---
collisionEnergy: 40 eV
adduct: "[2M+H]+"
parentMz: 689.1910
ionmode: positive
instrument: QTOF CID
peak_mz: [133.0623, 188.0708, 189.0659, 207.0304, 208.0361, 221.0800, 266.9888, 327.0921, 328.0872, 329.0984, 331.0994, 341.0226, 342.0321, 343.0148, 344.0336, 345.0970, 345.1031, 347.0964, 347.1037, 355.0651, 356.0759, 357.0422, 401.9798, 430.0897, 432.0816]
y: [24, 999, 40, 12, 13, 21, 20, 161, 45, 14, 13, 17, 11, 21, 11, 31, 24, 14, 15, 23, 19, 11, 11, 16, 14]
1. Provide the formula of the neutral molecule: C18H17ClN2O3
2. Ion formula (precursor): C36H35Cl2N4O6+
3. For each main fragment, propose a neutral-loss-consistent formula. 189.0659 C10H9N2O2+; 188.0708 C11H10NO2+
4. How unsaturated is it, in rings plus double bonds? 11
5. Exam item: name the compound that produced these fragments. [4-chloro-3-({[5-(3-methoxyphenyl)-1,3-oxazol-2-yl]methyl}amino)phenyl]methanol
6. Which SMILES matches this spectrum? COc1cccc(-c2cnc(CNc3cc(CO)ccc3Cl)o2)c1
